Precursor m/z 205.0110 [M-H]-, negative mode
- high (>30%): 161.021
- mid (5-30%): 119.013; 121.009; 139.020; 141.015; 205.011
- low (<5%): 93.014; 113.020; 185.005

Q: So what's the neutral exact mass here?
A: 206.0191
Q: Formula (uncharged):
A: C8H5F3O3
Q: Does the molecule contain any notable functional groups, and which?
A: carboxylic acid; phenol; benzene ring; trifluoromethyl
Q: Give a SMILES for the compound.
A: OC(=O)c1ccc(C(F)(F)F)c(O)c1
Q: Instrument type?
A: Orbitrap ID-X
Q: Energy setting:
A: NCE 30%
